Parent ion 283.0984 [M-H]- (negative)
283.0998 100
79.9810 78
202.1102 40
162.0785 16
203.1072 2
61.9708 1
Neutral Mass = 284.1055
Formula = C10H16N6O2S
Fragments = 202.1102 C10H12N5-, 162.0785 C7H8N5-, 79.9810 H2NO2S-
Smiles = CCc1cc(NCC(C)S(N)(=O)=O)n2ncnc2n1
Name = 1-({5-ethyl-[1,2,4]triazolo[1,5-a]pyrimidin-7-yl}amino)propane-2-sulfonamide
Instrument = Bruker timsTOF Pro 2
Collision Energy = 20 eV
Ccs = 164.8
